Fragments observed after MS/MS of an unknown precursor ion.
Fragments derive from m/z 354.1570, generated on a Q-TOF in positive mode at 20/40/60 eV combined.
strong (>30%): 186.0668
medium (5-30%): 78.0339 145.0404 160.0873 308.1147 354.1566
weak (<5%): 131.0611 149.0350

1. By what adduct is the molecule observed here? [M+H]+
2. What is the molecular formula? C18H19N5O3
3. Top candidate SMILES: CCOC(=O)c1cc(NC(=O)c2cnn(-c3ccccn3)c2C)cn1C
4. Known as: ethyl 1-methyl-4-[5-methyl-1-(pyridin-2-yl)-1H-pyrazole-4-amido]-1H-pyrrole-2-carboxylate
